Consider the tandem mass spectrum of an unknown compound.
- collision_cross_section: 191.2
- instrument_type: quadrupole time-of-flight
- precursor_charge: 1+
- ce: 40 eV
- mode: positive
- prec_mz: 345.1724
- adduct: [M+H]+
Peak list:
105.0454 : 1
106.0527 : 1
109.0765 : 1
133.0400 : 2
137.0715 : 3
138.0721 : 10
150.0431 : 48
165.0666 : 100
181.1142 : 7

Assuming [M+H]+, subtracting the adduct gives 345.1724 - 1.0073 = 344.1651 Da for the neutral.
Taking C18H21FN4O2 from the 53 candidates at 10 ppm (+0.8 ppm error, RDBE 10).
Product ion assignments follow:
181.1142 C10H14FN2+, loss of C8H8N2O2
165.0666 C8H9N2O2+, loss of C10H13FN2
150.0431 C7H6N2O2+, loss of C11H16FN2
138.0721 C8H9FN+, loss of C10H13N3O2
Interpreted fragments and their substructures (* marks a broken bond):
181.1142 *N1CCN(c2ccccc2F)CC1
165.0666 *C(=O)Nc1cc(C)cnc1OC
The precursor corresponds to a C18H21FN4O2 species with structure C(=O)(Nc1cc(C)cnc1OC)N1CCN(c2ccccc2F)CC1.
